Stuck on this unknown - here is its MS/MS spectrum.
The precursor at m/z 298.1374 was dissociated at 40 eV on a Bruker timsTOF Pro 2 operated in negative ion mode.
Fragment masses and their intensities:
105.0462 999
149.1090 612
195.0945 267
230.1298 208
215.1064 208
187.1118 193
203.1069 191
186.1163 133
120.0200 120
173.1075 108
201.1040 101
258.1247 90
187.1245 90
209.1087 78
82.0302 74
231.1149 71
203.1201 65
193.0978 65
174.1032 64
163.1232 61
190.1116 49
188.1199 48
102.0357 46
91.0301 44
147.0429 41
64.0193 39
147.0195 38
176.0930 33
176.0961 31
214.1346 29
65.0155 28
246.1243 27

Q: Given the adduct [M-H]-, what is the neutral mass? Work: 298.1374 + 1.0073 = 299.1447 Da.
Formula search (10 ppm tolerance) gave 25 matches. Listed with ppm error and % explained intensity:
C14H19F2N3O2 +0.5 ppm, 97%
C17H21N3S -3.1 ppm, 65%
C17H18FN3O +4.3 ppm, 91%
C14H22FN3OS -7.0 ppm, 91%
The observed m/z 231.1149 matches C13H15N2O2-, which is contained in C14H19F2N3O2 and absent from C17H18FN3O.
The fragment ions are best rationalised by C14H19F2N3O2 (delta +0.5 ppm, RDBE 6).
Fragment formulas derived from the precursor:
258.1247 C14H16N3O2-, loss of F2H2
231.1149 C13H15N2O2-, loss of CH3F2N
230.1298 C13H16N3O-, loss of CH2F2O
190.1116 C11H14N2O-, loss of C3H4F2NO
188.1199 C11H14N3-, loss of C3H4F2O2
174.1032 C10H12N3-, loss of C4H6F2O2
120.0200 C5H2N3O-, loss of C9H16F2O
105.0462 C6H5N2-, loss of C8H13F2NO2
82.0302 C4H4NO-, loss of C10H14F2N2O
Assign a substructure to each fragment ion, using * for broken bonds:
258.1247 *C(*)C1(O)CN(C(=O)c2cc(C3CCCCC3)n[nH]2)C1
230.1298 *C1(*)CN(C(=O)c2cc(C3CCCCC3)n[nH]2)C1
Record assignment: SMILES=O=C(c1cc(C2CCCCC2)n[nH]1)N1CC(O)(C(F)F)C1; formula=C14H19F2N3O2
